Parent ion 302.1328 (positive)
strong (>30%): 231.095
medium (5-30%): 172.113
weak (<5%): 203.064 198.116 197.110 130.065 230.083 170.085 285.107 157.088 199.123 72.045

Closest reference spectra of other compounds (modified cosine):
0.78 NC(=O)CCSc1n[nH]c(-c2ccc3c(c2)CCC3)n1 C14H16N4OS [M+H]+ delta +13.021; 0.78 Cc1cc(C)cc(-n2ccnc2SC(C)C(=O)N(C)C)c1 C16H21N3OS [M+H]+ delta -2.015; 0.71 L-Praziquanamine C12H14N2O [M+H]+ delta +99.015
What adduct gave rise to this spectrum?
[M+H]+
Which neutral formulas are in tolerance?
C8H21ClFN7S (+1.2 ppm), C16H19N3OS (+2.1 ppm), C8H23N5O3S2 (+4.3 ppm), C10H21F2N3O3S (-5.5 ppm), C17H20NO2P (+7.8 ppm); 34 CHNOPSFCl formulas within 10 ppm
Proposed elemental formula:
C16H19N3OS
Which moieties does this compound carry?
amide, thioether, benzene ring, imidazole
Connectivity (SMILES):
NC(=O)CCSc1nc2c(n1-c1ccccc1)CCCC2
Which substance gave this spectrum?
3-[(1-phenyl-4,5,6,7-tetrahydro-1H-1,3-benzodiazol-2-yl)sulfanyl]propanamide
MS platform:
Bruker timsTOF Pro 2
Which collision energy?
40 eV
Collision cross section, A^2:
166.4
